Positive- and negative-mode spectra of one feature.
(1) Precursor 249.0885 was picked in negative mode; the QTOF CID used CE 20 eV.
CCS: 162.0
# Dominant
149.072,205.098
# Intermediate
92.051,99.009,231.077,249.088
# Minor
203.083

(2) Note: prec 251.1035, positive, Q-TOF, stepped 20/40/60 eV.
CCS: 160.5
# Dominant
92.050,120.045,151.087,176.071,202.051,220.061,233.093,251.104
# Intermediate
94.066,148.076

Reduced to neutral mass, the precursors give 250.0958 from 249.0885 as [M-H]-; 250.0962 from 251.1035 as [M+H]+.
What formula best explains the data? C12H14N2O4
Determine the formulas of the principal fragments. from the [M+H]+ precursor, 233.093 C12H13N2O3+; 220.061 C11H10NO4+; 202.051 C11H8NO3+; 176.071 C10H10NO2+; 120.045 C7H6NO+
What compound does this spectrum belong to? 3-{[4-(methylcarbamoyl)phenyl]carbamoyl}propanoic acid
Canonical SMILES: CNC(=O)c1ccc(NC(=O)CCC(=O)O)cc1
